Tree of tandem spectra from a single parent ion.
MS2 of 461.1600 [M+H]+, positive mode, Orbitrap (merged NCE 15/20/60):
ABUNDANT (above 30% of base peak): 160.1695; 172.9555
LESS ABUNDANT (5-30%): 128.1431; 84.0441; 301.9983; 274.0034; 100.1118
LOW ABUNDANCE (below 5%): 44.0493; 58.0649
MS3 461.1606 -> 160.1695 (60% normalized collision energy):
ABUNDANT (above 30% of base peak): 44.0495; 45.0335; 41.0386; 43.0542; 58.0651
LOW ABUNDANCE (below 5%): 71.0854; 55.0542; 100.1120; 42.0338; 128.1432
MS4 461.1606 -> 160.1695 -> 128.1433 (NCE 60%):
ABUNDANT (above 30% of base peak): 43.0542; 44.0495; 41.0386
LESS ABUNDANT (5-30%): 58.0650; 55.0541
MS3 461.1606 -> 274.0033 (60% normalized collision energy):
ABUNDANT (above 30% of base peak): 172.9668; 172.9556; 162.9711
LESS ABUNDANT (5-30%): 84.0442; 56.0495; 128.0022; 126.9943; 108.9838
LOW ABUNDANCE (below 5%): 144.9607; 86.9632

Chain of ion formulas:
C21H31Cl2N2O5+ -(C12H9Cl2NO4)-> C9H22NO+ -(CH4O)-> C8H18N+
C21H31Cl2N2O5+ -(C10H21NO2)-> C11H10Cl2NO3+
Empirical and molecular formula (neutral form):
C21H30Cl2N2O5
Assigned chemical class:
Carboxylic acids and derivatives / Amino acids, peptides, and analogues
Molecule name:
Loxiglumide
Structure, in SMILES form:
OC(=O)CCC(NC(=O)c1ccc(Cl)c(Cl)c1)C(=O)N(CCCCC)CCCOC
